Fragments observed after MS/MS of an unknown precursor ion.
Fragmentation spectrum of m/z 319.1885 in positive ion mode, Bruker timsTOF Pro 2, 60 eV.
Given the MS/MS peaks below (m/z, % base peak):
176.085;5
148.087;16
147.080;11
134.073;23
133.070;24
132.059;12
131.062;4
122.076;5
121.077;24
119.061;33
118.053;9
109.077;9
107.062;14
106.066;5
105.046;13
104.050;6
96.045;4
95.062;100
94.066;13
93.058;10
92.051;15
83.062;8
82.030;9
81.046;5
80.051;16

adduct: [M+H]+
neutral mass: 318.1804
precursor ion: C15H23N6O2+
fragments: 148.087 C8H10N3+, 134.073 C7H8N3+, 121.077 C7H9N2+, 119.061 C7H7N2+, 95.062 C5H7N2+
formula: C15H22N6O2
rdbe: 8
groups: lactam; secondary amine; pyrazole
smiles: N(Cc1noc(C(C)C)n1)C1CC(=O)N(C)C1c1ccnn1C
